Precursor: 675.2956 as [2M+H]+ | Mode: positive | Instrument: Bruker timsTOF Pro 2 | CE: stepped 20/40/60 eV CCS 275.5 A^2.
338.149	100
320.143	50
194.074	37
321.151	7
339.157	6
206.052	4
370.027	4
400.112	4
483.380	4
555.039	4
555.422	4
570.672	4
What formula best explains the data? C18H24ClNO3. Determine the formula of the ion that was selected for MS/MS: C36H49Cl2N2O6+. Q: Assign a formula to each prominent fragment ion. 338.149 C18H25ClNO3+; 194.074 C11H13ClN+. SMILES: O=C(CC1CCOCC1)N1CCC(O)(Cc2cccc(Cl)c2)C1.
